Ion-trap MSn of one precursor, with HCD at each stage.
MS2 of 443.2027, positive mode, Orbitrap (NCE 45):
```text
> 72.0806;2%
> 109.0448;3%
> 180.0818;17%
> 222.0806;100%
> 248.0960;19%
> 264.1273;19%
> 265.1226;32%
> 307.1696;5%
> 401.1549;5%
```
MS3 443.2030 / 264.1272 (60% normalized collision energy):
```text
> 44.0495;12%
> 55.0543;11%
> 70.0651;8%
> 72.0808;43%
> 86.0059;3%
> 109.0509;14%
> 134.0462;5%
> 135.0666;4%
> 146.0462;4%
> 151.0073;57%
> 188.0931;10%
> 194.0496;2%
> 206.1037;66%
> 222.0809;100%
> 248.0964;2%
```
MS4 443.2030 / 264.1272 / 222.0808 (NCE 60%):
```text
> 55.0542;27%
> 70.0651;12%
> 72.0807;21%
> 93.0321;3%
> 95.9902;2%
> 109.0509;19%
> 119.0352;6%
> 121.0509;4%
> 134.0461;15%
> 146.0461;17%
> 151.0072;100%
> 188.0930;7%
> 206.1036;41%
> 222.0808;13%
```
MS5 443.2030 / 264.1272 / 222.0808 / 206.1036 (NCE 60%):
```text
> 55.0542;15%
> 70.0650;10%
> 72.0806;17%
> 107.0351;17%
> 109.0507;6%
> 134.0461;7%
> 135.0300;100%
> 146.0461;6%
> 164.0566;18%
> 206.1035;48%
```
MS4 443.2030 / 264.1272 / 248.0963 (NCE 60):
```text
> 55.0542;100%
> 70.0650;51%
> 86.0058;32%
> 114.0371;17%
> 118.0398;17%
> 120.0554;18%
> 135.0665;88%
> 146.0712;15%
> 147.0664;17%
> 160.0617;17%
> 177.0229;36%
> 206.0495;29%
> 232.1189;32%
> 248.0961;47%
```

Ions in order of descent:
C22H28FN6OS+, minus C10H10FNO gives C12H18N5S+, minus C3H6 gives C9H12N5S+
C22H28FN6OS+, minus C10H10FNO gives C12H18N5S+, minus CH4 gives C11H14N5S+
1. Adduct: [M+H]+
2. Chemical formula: C22H27FN6OS
3. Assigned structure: CC(C)Sc1nc(N2CCCC2)c2cnn(CCNC(=O)Cc3ccc(F)cc3)c2n1
